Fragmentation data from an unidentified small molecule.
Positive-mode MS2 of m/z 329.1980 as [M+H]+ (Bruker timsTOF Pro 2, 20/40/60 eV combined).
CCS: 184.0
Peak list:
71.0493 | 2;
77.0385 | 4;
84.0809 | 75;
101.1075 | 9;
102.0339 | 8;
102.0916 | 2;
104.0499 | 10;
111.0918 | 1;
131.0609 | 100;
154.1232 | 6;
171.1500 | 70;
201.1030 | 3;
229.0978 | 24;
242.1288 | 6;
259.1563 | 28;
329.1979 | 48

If [M+H]+ is correct, the neutral compound is 329.1980 - 1.0073 = 328.1907 Da.
Mass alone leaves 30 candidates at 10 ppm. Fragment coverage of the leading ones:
C9H26FN8O2P +2.1 ppm, 63%
C18H24N4O2 +2.4 ppm, 98%
C10H28N6O4S +4.4 ppm, 63%
C11H21FN10O +7.1 ppm, 93%
Most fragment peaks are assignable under C18H24N4O2, so it is kept (+2.4 ppm, RDBE 9).
Interpreting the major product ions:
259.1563 C14H19N4O+, loss of C4H6O
171.1500 C9H19N2O+, loss of C9H6N2O
131.0609 C8H7N2+, loss of C10H18N2O2
104.0499 C7H6N+, loss of C11H19N3O2
102.0339 C7H4N+, loss of C11H21N3O2
101.1075 C5H13N2+, loss of C13H12N2O2
84.0809 C5H10N+, loss of C13H15N3O2; tetrahydropyridinium (piperidine type)
The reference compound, CC(C)C(=O)NC1CCCN(C(=O)CNc2ccc(C#N)cc2)C1, has the formula C18H24N4O2.
Stereochemistry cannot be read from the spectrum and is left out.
